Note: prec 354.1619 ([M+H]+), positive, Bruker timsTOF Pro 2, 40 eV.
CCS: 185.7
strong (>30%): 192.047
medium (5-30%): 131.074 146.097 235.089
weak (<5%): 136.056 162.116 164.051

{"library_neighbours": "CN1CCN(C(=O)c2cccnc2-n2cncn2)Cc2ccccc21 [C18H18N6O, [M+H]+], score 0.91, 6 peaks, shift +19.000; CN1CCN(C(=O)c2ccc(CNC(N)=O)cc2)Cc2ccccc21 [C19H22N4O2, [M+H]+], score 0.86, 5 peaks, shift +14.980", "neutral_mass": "353.1540", "formula": "C20H20FN3O2", "fragments": "235.089 C12H12FN2O2+, 192.047 C10H7FNO2+, 164.051 C9H7FNO+", "smiles": "CN1CCN(C(=O)c2cc3c(cc2F)NC(=O)CC3)Cc2ccccc21", "name": "7-fluoro-6-(1-methyl-2,3,4,5-tetrahydro-1H-1,4-benzodiazepine-4-carbonyl)-1,2,3,4-tetrahydroquinolin-2-one"}
